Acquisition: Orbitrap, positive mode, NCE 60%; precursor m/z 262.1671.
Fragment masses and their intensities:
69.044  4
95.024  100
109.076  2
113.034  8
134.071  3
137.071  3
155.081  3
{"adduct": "[M+H]+", "formula": "C13H19N5O", "precursor_ion": "C13H20N5O+", "smiles": "CCc1nn(C)cc1NC(=O)c1ccn(C(C)C)n1"}
